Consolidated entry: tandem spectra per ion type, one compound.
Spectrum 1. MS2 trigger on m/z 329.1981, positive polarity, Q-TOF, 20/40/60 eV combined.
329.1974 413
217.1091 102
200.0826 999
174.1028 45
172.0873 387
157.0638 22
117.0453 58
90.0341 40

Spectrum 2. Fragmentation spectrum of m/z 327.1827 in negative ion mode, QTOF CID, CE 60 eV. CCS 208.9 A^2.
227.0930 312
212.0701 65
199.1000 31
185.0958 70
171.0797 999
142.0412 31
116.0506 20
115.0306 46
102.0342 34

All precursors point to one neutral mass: 328.1908 from 329.1981 as [M+H]+, 328.1900 from 327.1827 as [M-H]-.
Question: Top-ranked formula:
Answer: C18H24N4O2
Question: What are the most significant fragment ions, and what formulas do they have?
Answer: from the [M-H]- precursor, 227.0930 C12H11N4O-, 185.0958 C13H13O-, 171.0797 C12H11O-, 142.0412 C8H4N3-, 102.0342 C7H4N-
Question: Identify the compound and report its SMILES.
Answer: CCc1nc(-c2ccc(C(=O)NCC3(C)CCCCO3)cc2)n[nH]1
Question: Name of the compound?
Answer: 4-(5-ethyl-1H-1,2,4-triazol-3-yl)-N-[(2-methyloxan-2-yl)methyl]benzamide
